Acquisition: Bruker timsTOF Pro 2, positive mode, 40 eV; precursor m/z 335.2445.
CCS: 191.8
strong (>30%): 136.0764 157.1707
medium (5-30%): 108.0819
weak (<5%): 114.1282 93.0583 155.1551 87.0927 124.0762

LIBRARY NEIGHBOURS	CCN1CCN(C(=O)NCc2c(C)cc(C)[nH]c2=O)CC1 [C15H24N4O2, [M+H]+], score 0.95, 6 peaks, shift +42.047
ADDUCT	[M+H]+
FORMULA	C18H30N4O2
FRAGMENTS	157.1707 C9H21N2+; 136.0764 C8H10NO+; 108.0819 C7H10N+
SMILES	Cc1cc(C)c(CNC(=O)N2CCN(CCC(C)C)CC2)c(=O)[nH]1
NAME	N-[(4,6-dimethyl-2-oxo-1,2-dihydropyridin-3-yl)methyl]-4-(3-methylbutyl)piperazine-1-carboxamide
